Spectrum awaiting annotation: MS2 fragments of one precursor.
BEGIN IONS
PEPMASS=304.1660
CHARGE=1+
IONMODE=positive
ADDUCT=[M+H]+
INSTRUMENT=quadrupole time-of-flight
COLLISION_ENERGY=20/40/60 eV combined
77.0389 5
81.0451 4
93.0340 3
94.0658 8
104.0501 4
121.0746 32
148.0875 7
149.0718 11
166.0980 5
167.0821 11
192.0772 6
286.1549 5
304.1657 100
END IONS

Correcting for [M+H]+, the parent compound comes out at 304.1660 - 1.0073 = 303.1587 Da.
20 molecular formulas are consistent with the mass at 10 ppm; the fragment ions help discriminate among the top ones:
C9H21N9OS -0.8 ppm, 69%
C16H21N3O3 +1.4 ppm, 100%
C13H22FN3O4 -2.3 ppm, 72%
C14H26NO4P -4.0 ppm, 74%
C13H25N3O3S -9.7 ppm, 67%
Most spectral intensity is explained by C16H21N3O3; it sits at +1.4 ppm with RDBE 8.
Explaining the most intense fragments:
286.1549 C16H20N3O2+, loss of water (H2O)
192.0772 C9H10N3O2+, loss of C7H12O
166.0980 C8H12N3O+, loss of C8H10O2
149.0718 C8H9N2O+, loss of C8H13NO2
148.0875 C8H10N3+, loss of C8H12O3
121.0746 C7H9N2+, loss of C9H13NO3
104.0501 C7H6N+, loss of C9H16N2O3
94.0658 C6H8N+, loss of C10H14N2O3
77.0389 C6H5+, loss of C10H17N3O3
Fragmentation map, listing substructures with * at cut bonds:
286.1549 *C(=O)C1C2CCC(C2)C1NC(=O)C1CCn2cncc2C1
166.0980 *NC(=O)C1CCn2cncc2C1
149.0718 *C(=O)C1CCn2cncc2C1
121.0746 *C1CCn2cncc2C1
The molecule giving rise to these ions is O=C(NC1C2CCC(C2)C1C(=O)O)C1CCn2cncc2C1 (C16H21N3O3).
